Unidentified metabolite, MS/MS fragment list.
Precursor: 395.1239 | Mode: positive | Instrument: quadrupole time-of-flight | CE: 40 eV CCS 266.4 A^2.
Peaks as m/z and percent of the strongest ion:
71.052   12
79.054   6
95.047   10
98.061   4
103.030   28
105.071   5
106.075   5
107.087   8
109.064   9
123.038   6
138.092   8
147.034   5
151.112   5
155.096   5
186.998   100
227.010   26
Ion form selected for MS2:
[M+H]+
Enter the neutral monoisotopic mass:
394.1174
Identify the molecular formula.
C16H21F3N2O4S
Which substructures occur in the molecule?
alcohol, sulfonamide, pyridine, trifluoromethyl
Canonical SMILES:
C1(CO)(C(NS(=O)(=O)c2cccnc2C(F)(F)F)C2CCCO2)CCC1
